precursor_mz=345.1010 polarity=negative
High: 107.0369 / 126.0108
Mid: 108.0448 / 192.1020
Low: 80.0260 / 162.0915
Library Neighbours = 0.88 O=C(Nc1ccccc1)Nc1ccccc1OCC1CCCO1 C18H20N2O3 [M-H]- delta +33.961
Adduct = [M-H]-
Formula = C18H19ClN2O3
Groups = urea, benzene ring, aryl chloride
Smiles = O=C(Nc1ccc(Cl)cc1)Nc1cccc(OCC2CCCO2)c1
Instrument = Orbitrap ID-X
Collision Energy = 60% (normalized)
